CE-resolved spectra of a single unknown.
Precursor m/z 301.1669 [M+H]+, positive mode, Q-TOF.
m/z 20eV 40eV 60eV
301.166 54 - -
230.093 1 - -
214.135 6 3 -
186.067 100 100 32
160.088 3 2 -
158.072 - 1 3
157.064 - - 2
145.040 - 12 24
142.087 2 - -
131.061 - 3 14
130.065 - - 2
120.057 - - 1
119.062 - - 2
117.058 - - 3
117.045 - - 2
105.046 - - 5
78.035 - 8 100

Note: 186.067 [C10H8N3O+] is the top peak at low CE, replaced by 78.035 [C5H4N+] once the energy is high.
Question: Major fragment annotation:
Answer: 186.067 C10H8N3O+, 145.040 C8H5N2O+, 78.035 C5H4N+
Question: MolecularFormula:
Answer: C16H20N4O2
Question: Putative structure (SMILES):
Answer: Cc1c(C(=O)N2CCOC(C)(C)C2)cnn1-c1ccccn1
